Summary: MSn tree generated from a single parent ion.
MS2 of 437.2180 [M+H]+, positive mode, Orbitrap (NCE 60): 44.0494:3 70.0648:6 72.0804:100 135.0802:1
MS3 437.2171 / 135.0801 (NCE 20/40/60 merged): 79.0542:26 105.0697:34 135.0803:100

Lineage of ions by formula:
C24H29N4O4+, minus C15H18N4O3 gives C9H11O+
{"formula": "C24H28N4O4", "name": "chroman 1", "smiles": "[nH]1cc(-c2ccc(NC(=O)C3COc4ccc(OC)cc4C3)c(OCCN(C)C)c2)cn1"}
